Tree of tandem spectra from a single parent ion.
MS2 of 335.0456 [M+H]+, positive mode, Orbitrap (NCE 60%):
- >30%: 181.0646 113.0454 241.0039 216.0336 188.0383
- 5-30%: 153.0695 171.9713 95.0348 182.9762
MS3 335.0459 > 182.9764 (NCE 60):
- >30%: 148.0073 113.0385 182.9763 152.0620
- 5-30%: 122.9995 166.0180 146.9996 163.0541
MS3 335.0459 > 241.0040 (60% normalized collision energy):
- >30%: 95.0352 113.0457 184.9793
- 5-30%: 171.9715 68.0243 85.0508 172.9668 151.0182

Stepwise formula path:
C15H13Cl2N4O+ -(C6H8N4O)-> C9H5Cl2+
C15H13Cl2N4O+ -(C6H6O)-> C9H7Cl2N4+
{"formula": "C15H12Cl2N4O", "smiles": "Clc1ccc(C2CC(c3ccco3)n3ncnc3N2)cc1Cl"}
